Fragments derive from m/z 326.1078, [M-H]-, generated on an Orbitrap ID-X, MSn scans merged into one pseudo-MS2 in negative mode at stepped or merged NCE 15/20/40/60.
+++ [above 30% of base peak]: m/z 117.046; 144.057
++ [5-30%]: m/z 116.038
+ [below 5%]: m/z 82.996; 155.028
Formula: C16H17N5OS
Fragments: 144.057 C8H6N3-
Smiles: C(CNC(=O)NCc1cccs1)n1cc(-c2ccncc2)cn1
